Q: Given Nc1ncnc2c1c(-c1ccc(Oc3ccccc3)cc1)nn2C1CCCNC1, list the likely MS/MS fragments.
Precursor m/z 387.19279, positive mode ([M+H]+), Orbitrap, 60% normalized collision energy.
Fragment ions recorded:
mass	rel. int.	assignment
304.11971	100	C17H14N5O+
84.08038	96	C5H10N+
56.04922	23	C3H6N+
287.09326	13	C17H11N4O+
209.04588	6	C11H5N4O+
183.07901	5
277.10867	5	C16H13N4O+
55.05395	5	C4H7+
184.07414	4	C10H8N4+
65.03823	3	C5H5+
211.08550	3
93.03312	2	C6H5O+
111.04359	2
67.05385	2	C5H7+
